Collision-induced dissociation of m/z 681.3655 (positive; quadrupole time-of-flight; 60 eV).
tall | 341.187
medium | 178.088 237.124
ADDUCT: [2M+H]+
FORMULA: C20H24N2O3
PRECURSOR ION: C40H49N4O6+
GROUPS: amide, alcohol, benzene ring, pyridine, pyrrolidine
SMILES: CC(C)Cc1cc(C(=O)N2CC(O)CC2c2ccccc2)cc(O)n1
